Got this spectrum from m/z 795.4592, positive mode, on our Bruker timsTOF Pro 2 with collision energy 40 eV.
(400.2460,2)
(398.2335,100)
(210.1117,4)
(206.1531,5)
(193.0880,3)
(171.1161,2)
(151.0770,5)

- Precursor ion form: [2M+H]+
- What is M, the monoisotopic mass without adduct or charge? 397.2253
- Give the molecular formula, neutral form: C24H31NO4
- Peak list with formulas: 398.2335 C24H32NO4+; 206.1531 C13H20NO+; 151.0770 C9H11O2+
- SMILES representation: COc1ccc(CCC(=O)NCC2(c3ccc(C)cc3)CCOCC2)cc1OC
- What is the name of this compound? 3-(3,4-dimethoxyphenyl)-N-{[4-(4-methylphenyl)oxan-4-yl]methyl}propanamide
